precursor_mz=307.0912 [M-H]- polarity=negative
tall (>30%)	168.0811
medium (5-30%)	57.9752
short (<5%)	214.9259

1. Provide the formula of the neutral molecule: C18H16N2OS
2. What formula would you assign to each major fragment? 168.0811 C12H10N-, 57.9752 CNS-
3. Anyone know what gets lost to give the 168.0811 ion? C6H5NOS
4. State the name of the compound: 1-(biphenyl-4-yl)-3-(furan-2-ylmethyl)thiourea
5. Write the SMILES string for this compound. c1(-c2ccccc2)ccc(NC(=S)NCc2ccco2)cc1
6. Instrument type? Orbitrap ID-X
7. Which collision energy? NCE 60
